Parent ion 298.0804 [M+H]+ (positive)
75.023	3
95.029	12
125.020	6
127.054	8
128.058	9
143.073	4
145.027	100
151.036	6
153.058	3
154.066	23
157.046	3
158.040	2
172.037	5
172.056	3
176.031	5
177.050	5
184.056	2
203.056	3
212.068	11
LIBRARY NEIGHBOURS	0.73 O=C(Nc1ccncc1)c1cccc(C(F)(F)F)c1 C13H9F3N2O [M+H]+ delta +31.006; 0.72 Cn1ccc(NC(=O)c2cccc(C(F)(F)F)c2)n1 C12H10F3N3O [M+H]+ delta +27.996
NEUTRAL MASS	297.0725
CANDIDATE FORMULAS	C16H12FN3S (-1.6 ppm), C13H10F3N3O2 (+2.1 ppm), C13H16ClN3OS (+9.6 ppm); 43 CHNOPSFCl formulas within 10 ppm
FORMULA	C13H10F3N3O2
SMILES	O=C(O)c1nnn(-c2cccc(C(F)(F)F)c2)c1C1CC1
INSTRUMENT	Bruker timsTOF Pro 2
COLLISION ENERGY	60 eV
CCS	161.9
